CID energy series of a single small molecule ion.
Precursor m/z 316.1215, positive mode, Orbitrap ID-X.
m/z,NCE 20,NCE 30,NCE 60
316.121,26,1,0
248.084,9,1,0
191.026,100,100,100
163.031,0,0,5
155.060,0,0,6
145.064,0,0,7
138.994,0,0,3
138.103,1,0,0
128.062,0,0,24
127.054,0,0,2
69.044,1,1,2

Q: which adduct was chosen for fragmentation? [M+H]+
Which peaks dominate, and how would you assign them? 191.026 C11H8ClO+; 128.062 C10H8+
Assigned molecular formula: C17H18ClN3O
Superclass/class: Benzene and substituted derivatives / Halobenzenes
SMILES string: Clc1cccc(-c2ccc(CNCCCn3ccnc3)o2)c1
